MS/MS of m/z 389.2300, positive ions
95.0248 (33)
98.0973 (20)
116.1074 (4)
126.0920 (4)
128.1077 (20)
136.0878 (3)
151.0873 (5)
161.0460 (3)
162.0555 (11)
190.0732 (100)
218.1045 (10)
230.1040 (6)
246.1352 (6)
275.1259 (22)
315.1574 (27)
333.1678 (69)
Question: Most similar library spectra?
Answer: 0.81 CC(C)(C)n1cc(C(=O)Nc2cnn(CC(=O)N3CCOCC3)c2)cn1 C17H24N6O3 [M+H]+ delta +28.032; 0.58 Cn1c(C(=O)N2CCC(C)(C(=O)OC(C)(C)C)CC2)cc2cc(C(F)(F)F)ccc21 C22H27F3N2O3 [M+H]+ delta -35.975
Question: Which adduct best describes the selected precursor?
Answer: [M+H]+
Question: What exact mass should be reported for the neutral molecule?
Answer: 388.2223
Question: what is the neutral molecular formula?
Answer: C19H28N6O3
Question: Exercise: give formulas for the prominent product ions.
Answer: 333.1678 C15H21N6O3+; 315.1574 C15H19N6O2+; 275.1259 C12H15N6O2+; 218.1045 C10H12N5O+; 190.0732 C8H8N5O+; 128.1077 C7H14NO+; 98.0973 C6H12N+; 95.0248 C4H3N2O+
Question: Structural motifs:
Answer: amide, morpholine, pyrazole
Question: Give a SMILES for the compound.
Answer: CC1CN(C(=O)Cn2cc(NC(=O)c3cnn(C(C)(C)C)c3)cn2)CC(C)O1
Question: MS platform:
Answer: Bruker timsTOF Pro 2
Question: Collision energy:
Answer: 40 eV
Question: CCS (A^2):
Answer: 213.0
